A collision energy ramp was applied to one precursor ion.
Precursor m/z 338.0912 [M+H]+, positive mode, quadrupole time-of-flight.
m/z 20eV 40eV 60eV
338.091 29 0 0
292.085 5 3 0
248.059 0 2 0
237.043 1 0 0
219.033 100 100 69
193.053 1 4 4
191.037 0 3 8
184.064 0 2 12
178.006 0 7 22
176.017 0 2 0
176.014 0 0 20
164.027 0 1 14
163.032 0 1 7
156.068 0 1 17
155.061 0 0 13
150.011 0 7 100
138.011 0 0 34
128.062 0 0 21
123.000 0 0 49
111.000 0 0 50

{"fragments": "219.033 C11H8ClN2O+, 156.068 C10H8N2+, 155.061 C10H7N2+, 111.000 C6H4Cl+", "formula": "C15H16ClN3O4", "name": "(2S)-4-{[1-(4-chlorophenyl)-3-methyl-1H-pyrazol-4-yl]formamido}-2-hydroxybutanoic acid", "smiles": "c1(Cl)ccc(-n2cc(C(=O)NCCC(O)C(=O)O)c(C)n2)cc1"}
